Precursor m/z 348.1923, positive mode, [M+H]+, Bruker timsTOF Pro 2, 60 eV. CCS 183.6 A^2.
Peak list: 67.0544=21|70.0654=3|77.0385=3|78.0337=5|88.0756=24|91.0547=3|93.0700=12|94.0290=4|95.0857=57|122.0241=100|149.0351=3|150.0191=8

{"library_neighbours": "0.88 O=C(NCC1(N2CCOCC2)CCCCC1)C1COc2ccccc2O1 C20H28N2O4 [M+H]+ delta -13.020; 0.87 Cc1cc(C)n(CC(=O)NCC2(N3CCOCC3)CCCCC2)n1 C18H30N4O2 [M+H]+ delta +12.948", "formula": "C18H25N3O4", "fragments": "150.0191 C7H4NO3+, 122.0241 C6H4NO2+, 95.0857 C7H11+, 94.0290 C5H4NO+, 93.0700 C7H9+, 88.0756 C4H10NO+, 78.0337 C5H4N+, 67.0544 C5H7+", "rdbe": "8", "smiles": "CC(NC(=O)c1ccc(C(=O)O)cn1)C1(N2CCOCC2)CCCC1"}
